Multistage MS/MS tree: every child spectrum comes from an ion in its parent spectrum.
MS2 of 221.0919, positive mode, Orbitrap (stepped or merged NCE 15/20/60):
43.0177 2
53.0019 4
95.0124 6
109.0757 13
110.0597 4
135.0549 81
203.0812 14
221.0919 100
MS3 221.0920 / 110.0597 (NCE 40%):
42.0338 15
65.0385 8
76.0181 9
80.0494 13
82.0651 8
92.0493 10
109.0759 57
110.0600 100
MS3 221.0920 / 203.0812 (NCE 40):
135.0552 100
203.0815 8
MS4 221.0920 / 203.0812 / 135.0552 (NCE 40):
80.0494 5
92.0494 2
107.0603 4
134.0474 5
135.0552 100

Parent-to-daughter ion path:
C11H13N2O3+, minus H2O gives C11H11N2O2+, minus C4H4O gives C7H7N2O+
The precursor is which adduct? [M+H]+. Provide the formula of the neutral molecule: C11H12N2O3. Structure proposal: Cc1cc(NC(=O)C2(C(=O)O)CC2)ccn1.
